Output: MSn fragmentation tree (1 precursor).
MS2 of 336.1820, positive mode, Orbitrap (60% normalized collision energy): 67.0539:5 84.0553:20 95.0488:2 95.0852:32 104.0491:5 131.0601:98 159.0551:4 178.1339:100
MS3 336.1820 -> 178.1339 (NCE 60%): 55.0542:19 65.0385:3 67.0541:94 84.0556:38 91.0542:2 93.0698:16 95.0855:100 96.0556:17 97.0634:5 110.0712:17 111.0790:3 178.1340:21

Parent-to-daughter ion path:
C19H22N5O+ -(C9H6N2O)-> C10H16N3+
Which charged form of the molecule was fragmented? [M+H]+. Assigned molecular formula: C19H21N5O. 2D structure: c1c(NC(=O)Cc2[nH]nc3ccccc23)n[nH]c1C1CC2CCC1C2.
